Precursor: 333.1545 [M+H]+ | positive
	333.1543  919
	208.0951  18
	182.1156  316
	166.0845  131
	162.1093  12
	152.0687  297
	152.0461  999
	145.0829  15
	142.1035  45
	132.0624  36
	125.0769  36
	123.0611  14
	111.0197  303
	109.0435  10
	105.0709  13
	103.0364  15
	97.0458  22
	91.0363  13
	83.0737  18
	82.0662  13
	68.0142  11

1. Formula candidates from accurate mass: C14H19F3N4O2 (+3.7 ppm), C9H20ClF3N8 (+6.2 ppm), C19H24O3S (+7.9 ppm); 49 CHNOPSFCl formulas within 10 ppm
2. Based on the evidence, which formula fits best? C14H19F3N4O2
3. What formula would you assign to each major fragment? 182.1156 C8H15F3N+, 166.0845 C7H11F3N+, 152.0687 C6H9F3N+, 152.0461 C6H6N3O2+, 142.1035 C8H13FN+
4. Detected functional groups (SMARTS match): methoxy, urea, piperidine, pyrimidine, trifluoromethyl
5. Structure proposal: CC1(C)CN(C(=O)Nc2cc(OC)ncn2)CCC1C(F)(F)F
6. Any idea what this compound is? N-(6-methoxypyrimidin-4-yl)-3,3-dimethyl-4-(trifluoromethyl)piperidine-1-carboxamide
7. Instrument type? Bruker timsTOF Pro 2
8. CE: 20/40/60 eV combined
